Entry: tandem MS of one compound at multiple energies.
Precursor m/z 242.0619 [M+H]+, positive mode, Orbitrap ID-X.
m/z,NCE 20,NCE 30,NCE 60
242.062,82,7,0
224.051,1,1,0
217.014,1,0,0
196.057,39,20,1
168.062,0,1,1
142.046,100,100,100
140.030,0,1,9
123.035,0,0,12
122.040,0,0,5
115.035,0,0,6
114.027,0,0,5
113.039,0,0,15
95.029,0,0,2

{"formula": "C11H9F2NO3", "smiles": "O=C(O)C1CC(=O)N(c2ccc(F)cc2F)C1"}
